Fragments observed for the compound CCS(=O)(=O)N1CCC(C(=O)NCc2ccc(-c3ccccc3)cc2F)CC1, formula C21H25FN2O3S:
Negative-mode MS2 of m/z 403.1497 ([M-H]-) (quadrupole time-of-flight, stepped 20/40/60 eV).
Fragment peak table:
strong (>30%): 207.0694 [C14H9NO-] 262.1246 291.1508 [C19H19N2O-] 383.1433 [C21H23N2O3S-] 403.1497 [C21H24FN2O3S-]
medium (5-30%): 79.9804 [H2NO2S-] 93.0017 [C2H5O2S-] 108.0124 [C2H6NO2S-] 178.0663 [C13H8N-] 183.0820 311.1584
weak (<5%): 78.9732 [HNO2S-] 148.0439 [C5H10NO2S-] 151.0557 [C12H7-] 201.0710
CCS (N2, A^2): 200.5
